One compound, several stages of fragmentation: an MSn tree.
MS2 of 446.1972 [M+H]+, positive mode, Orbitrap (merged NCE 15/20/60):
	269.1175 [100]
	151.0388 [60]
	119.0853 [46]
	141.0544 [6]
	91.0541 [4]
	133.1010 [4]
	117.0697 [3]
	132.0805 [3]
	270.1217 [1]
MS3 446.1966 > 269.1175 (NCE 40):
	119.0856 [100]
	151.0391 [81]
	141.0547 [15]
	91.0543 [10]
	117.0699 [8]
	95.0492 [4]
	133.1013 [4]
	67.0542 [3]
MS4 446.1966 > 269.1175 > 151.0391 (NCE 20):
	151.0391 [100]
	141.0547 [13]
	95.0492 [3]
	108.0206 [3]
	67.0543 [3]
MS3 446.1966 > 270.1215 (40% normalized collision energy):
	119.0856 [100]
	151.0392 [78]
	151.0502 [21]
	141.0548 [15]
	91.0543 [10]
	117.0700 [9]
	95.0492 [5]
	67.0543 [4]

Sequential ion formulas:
C27H28NO5+ -(C10H11NO2)-> C17H17O3+ -(C9H10)-> C8H7O3+
Assigned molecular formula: C27H27NO5. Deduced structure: COc1ccc(C(=O)NC2(C(=O)O)Cc3ccccc3C2)cc1OCCc1cccc(C)c1.
